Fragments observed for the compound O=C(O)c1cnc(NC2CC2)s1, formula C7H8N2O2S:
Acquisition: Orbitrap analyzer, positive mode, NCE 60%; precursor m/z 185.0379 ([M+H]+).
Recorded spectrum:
```text
- [41.038,0.37] = C3H5+
- [44.979,0.19]
- [57.987,0.18]
- [58.995,1.00]
- [72.998,0.20]
- [74.006,0.19]
- [86.006,0.40] = C3H4NS+
- [97.993,0.64] = C3H2N2S+
- [99.013,0.34]
- [100.009,0.37] = C3H4N2S+
- [101.016,0.41] = C3H5N2S+
- [125.017,0.32] = C5H5N2S+
```
